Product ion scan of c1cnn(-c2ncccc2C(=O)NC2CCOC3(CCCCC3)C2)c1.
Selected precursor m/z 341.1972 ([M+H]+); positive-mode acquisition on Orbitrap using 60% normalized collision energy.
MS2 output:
- TALL: 172.0505 [C9H6N3O+]
- MEDIUM: 67.0539 [C5H7+] / 93.0696 [C7H9+]
- SHORT: 55.0540 [C4H7+] / 79.0539 [C6H7+] / 81.0696 [C6H9+] / 107.0852 [C8H11+] / 117.0445 [C7H5N2+] / 135.0550 [C7H7N2O+] / 144.0554 [C8H6N3+] / 145.0396 [C8H5N2O+] / 204.1135
